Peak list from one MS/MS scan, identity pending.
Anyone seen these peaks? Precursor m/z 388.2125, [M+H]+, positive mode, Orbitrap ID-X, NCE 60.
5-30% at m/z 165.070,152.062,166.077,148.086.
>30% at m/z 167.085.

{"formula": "C23H25N5O", "rdbe": "14", "groups": "aniline nitrogen, urea, benzene ring", "smiles": "Cc1ccc(N2CC(N(C)C(=O)NC(c3ccccc3)c3ccccc3)C2)nn1"}
